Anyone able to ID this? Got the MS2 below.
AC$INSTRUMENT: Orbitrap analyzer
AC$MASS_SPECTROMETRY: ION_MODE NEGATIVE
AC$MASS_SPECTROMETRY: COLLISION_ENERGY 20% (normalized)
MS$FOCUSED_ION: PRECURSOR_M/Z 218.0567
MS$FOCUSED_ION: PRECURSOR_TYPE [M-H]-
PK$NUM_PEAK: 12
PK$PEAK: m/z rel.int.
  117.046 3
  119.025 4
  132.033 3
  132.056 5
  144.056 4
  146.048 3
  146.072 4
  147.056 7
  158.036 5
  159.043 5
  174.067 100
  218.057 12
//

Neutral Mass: 219.0644
Precursor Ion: C10H8N3O3-
Fragments: 174.067 C9H8N3O-; 158.036 C8H4N3O-; 132.056 C7H6N3-
Neutral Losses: CO2 (carbon dioxide) to 174.067
Formula: C10H9N3O3
Rdbe: 8
Groups: carboxylic acid; pyridine; pyrazole
Smiles: Cn1cc(-n2cc(C(=O)O)ccc2=O)cn1
